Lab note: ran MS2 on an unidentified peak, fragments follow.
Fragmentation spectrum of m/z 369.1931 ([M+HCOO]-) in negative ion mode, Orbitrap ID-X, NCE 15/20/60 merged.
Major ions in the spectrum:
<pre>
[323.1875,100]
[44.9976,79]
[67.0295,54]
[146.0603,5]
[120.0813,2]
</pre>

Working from [M+HCOO]-: M = 369.1931 - 44.9982 = 324.1949 Da.
Formula: C19H24N4O, -0.4 ppm, RDBE 10 (one of 12 candidates at 5 ppm).
Fragment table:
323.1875 C19H23N4O-, loss of formic acid from the adduct (CH2O2)
67.0295 C3H3N2-, loss of C17H22N2O3
Fragment-to-structure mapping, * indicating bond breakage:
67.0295 *n1cccn1
Structure: Cc1ccc(NC(=O)N2C3CCC2CC(n2cccn2)C3)cc1C (C19H24N4O).
